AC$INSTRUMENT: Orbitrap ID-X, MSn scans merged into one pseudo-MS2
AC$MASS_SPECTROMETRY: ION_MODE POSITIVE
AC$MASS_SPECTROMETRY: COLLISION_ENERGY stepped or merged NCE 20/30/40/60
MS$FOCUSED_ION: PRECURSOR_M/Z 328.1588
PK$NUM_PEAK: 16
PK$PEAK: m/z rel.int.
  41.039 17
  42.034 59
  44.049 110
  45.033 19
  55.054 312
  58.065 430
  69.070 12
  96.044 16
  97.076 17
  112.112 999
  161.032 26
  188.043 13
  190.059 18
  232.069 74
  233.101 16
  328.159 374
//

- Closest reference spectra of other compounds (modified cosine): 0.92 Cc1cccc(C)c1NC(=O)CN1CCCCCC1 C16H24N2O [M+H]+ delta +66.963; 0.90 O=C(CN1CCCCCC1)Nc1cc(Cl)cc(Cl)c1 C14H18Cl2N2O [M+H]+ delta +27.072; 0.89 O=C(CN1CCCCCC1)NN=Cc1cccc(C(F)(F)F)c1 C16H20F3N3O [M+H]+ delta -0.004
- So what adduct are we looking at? [M+H]+
- Formula: C17H21N5S
- What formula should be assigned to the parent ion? C17H22N5S+
- Label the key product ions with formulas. 112.112 C7H14N+; 58.065 C3H8N+; 55.054 C4H7+
- What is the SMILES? c1cccc(-c2nnc3sc(CCN4CCCCCC4)nn23)c1
